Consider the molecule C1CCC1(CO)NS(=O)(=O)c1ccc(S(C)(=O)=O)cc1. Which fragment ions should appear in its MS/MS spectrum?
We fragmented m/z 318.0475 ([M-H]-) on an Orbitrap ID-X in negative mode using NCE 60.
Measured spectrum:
63.9620 147
78.9854 207
79.9569 88
92.0263 105
108.0212 520
139.9933 115
148.0399 91
154.0088 698
155.0167 794
155.9881 617
169.0323 102
171.0115 999
